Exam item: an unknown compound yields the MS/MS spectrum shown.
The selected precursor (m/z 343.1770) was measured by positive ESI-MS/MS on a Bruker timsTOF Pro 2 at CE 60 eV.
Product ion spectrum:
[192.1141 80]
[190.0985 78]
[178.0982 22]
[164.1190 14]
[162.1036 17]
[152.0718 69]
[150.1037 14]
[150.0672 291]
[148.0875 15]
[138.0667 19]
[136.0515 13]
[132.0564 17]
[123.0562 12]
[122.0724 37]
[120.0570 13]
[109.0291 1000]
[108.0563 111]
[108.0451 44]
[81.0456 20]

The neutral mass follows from [M+H]+ as 343.1770 - 1.0073 = 342.1697 Da.
Exam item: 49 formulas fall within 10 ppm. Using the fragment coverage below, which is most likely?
C11H22N10OS -0.4 ppm, 100%
C18H22N4O3 +1.6 ppm, 100%
C15H23FN4O4 -1.8 ppm, 100%
C16H27N2O4P -3.3 ppm, 100%
C17H27ClN2O3 -3.8 ppm, 100%
Fragment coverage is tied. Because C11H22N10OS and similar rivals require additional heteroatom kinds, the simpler C18H22N4O3 is chosen (+1.6 ppm; RDBE 10).
Sub-formulas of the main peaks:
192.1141 C10H14N3O+, loss of C8H9NO2
190.0985 C10H12N3O+, loss of C8H11NO2
152.0718 C8H10NO2+, loss of C10H13N3O
150.0672 C7H8N3O+, loss of C11H15NO2
109.0291 C6H5O2+, loss of C12H18N4O
108.0563 C5H6N3+, loss of C13H17NO3
108.0451 C6H6NO+, loss of C12H17N3O2
Note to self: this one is Cc1ccc(C(=O)N2CCOC(c3ccnc(N4CCCC4)n3)C2)o1, C18H22N4O3.
